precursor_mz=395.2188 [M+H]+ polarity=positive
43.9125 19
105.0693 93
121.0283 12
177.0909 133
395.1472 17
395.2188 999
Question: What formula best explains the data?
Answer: C21H26N6O2
Question: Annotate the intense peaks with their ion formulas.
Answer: 177.0909 C11H13O2+, 105.0693 C8H9+
Question: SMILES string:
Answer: CCCCOc1ccc(C(=O)NCCNc2cc(-n3ccnc3C)ncn2)cc1
Question: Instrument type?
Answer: Orbitrap ID-X
Question: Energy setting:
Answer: 20% (normalized)
